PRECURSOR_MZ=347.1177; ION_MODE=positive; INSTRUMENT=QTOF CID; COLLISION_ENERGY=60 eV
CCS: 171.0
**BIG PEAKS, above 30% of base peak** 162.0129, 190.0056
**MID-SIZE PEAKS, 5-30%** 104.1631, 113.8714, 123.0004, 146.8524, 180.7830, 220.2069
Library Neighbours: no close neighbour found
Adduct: [M+H]+
Neutral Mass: 346.1100
Formula: C16H18N4O3S
Fragments: 190.0056 C8H4N3OS+; 162.0129 C7H4N3S+; 123.0004 C5H3N2S+
Name: 3-{1-[2-(pyrimidin-2-yl)-1,3-thiazole-4-carbonyl]piperidin-3-yl}propanoic acid
Smiles: O=C(O)CCC1CCCN(C(=O)c2csc(-c3ncccn3)n2)C1
